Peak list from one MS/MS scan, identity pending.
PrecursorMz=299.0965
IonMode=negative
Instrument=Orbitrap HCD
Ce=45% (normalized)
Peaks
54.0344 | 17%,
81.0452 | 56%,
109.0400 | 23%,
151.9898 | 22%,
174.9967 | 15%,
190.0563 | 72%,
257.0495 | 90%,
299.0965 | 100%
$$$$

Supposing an [M-H]- ion, M works out to 299.0965 + 1.0073 = 300.1038 Da.
5 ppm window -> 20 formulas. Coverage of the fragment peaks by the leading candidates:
C13H18FN2O3P -0.4 ppm, 95%
C14H18ClFN2O2 -1.0 ppm, 93%
C15H16N4OS -2.4 ppm, 93%
C9H15F3N4O4 -2.5 ppm, 93%
C10H19F2N2O4P -4.2 ppm, 93%
Candidates C15H16N4OS and C13H18FN2O3P explain the spectrum equally; C15H16N4OS is correct (-2.4 ppm, RDBE 10).
Main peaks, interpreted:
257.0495 C12H9N4OS-, loss of C3H6
190.0563 C10H10N2S-, loss of C5H5N2O
174.9967 C8H3N2OS-, loss of C7H12N2
109.0400 C5H5N2O-, loss of C10H10N2S
81.0452 C4H5N2-, loss of C11H10N2OS
The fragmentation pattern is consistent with CC1CCc2c(sc(NC(=O)c3ccn(C)n3)c2C#N)C1, formula C15H16N4OS.
